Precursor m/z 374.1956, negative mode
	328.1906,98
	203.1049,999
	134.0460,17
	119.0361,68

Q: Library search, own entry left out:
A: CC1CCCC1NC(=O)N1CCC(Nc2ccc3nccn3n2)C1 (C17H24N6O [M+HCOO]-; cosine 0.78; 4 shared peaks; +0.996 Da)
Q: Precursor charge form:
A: [M+HCOO]-
Q: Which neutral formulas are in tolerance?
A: C16H23N7O (+3.0 ppm), C16H31N3S2 (+4.4 ppm), C17H28FNO4 (-8.6 ppm), C10H28ClN7O3 (+9.7 ppm); 22 CHNOPSFCl formulas within 10 ppm
Q: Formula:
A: C16H23N7O
Q: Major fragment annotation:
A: 328.1906 C16H22N7O-, 203.1049 C9H11N6-, 119.0361 C5H3N4-
Q: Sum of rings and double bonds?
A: 9
Q: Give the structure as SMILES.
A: O=C(NC1CCCCC1)N1CCN(c2ccc3nncn3n2)CC1
Q: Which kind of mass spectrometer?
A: Bruker timsTOF Pro 2
Q: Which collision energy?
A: stepped 20/40/60 eV
Q: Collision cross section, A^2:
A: 197.8
